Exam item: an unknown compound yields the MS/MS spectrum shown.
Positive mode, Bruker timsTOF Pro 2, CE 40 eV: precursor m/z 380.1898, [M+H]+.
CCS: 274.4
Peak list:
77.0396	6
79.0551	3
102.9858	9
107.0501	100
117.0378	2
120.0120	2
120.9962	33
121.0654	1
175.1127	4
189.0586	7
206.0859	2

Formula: C20H29NO4S
Groups: amide, benzene ring
Smiles: N(Cc1ccccc1OC1CCCC1)C(=O)CCS(=O)(=O)C1CCCC1
